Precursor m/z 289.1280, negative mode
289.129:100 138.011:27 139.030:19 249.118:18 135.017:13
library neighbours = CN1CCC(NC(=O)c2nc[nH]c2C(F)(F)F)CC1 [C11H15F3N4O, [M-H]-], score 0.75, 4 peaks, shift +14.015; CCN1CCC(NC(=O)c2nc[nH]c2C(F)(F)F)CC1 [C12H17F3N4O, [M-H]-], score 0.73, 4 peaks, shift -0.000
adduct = [M-H]-
neutral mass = 290.1354
candidate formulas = C12H17F3N4O (-0.6 ppm), C15H16F2N4 (+3.4 ppm), C9H19ClN8O (-6.1 ppm), C14H26O2S2 (-7.4 ppm); 23 CHNOPSFCl formulas within 10 ppm
formula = C12H17F3N4O
fragments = 249.118 C12H14FN4O-
smiles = FC(F)(F)CN1CCC(CNC(=O)c2ccnn2C)C1
instrument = Bruker timsTOF Pro 2
collision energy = 20/40/60 eV combined
ccs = 175.9
